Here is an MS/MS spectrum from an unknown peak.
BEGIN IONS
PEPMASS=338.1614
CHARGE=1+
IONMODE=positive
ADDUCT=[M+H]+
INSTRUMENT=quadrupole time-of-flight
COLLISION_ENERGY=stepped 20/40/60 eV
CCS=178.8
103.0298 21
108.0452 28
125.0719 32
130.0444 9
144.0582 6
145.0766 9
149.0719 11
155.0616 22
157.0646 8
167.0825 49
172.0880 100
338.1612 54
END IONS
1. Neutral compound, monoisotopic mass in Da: 337.1539
2. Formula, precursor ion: C18H20N5O2+
3. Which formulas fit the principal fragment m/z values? 172.0880 C10H10N3+, 167.0825 C8H11N2O2+, 155.0616 C10H7N2+, 125.0719 C6H9N2O+, 108.0452 C6H6NO+
4. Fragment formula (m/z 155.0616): C10H7N2+
5. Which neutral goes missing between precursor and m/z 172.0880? C8H10N2O2
6. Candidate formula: C18H19N5O2
7. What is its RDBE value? 12
8. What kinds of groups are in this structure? amide; aniline nitrogen; nitrile; pyridine; pyrrolidine
9. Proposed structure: CC(=O)NCc1cc(OC2CCN(c3ncccc3C#N)C2)ccn1
